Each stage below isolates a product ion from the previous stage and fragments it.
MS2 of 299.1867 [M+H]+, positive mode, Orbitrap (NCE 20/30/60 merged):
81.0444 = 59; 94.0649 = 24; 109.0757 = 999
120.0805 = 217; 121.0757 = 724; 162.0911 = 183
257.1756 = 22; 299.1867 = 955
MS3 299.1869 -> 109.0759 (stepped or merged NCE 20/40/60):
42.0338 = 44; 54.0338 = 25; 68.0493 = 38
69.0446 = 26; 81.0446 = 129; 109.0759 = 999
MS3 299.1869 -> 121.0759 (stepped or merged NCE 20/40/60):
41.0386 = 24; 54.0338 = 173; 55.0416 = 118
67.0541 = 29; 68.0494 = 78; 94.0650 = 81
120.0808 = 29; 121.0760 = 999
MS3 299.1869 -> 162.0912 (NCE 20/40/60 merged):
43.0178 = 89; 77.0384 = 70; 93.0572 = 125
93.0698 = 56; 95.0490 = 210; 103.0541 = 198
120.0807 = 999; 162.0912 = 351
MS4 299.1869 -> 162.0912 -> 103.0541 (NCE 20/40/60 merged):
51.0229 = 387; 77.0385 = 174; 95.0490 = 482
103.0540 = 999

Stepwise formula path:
C17H23N4O+ -(C11H14N2O)-> C6H9N2+
C17H23N4O+ -(C10H14N2O)-> C7H9N2+
C17H23N4O+ -(C7H11N3)-> C10H12NO+ -(C2H5NO)-> C8H7+
FORMULA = C17H22N4O
SMILES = c1ccc(NC(C)=O)cc1C(C)NCc1cnc2n1CCC2
